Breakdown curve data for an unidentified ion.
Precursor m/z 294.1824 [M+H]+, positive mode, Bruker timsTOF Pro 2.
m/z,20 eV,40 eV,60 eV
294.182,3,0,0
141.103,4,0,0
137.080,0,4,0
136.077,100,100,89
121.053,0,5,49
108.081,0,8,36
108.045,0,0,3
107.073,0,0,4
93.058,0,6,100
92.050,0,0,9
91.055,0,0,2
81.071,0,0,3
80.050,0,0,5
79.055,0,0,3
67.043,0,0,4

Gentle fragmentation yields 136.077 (C8H10NO+) as the main ion, while stronger fragmentation makes 93.058 (C6H7N+) the main ion.
Anyone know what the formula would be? C15H23N3O3. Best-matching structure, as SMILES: CCc1c(C(=O)N2CCCC(O)(CC(N)=O)C2)ccn1C.
